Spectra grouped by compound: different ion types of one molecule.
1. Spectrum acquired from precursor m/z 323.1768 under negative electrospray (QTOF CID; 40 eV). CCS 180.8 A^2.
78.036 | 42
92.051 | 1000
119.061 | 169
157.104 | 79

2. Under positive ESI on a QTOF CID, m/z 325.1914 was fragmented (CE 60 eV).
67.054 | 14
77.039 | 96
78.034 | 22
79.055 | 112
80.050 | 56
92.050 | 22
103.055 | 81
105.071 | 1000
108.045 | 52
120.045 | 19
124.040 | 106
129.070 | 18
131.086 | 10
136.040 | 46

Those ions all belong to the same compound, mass 324.1841 from 323.1768 as [M-H]-; 324.1841 from 325.1914 as [M+H]+.
Formula: C20H24N2O2
Fragments: from the [M-H]- precursor, 157.104 C12H13-, 119.061 C7H7N2-, 92.051 C6H6N-, 78.036 C5H4N-
Smiles: Cc1ccc(C2CCCC2N(C)Cc2ncccc2C(=O)O)cc1
